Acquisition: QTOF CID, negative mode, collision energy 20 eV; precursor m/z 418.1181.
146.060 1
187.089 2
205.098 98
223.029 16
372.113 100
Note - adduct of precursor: [M+HCOO]-
Based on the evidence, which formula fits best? C19H20ClN3O3
Fragment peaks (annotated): 372.113 C19H19ClN3O3-; 223.029 C10H8ClN2O2-; 205.098 C11H13N2O2-
Neutral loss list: CH2O2 (formic acid from the adduct) to 372.113
Identify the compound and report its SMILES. O=C(CNC(=O)NCc1ccc(Cl)cc1)NC1c2ccccc2CC1O
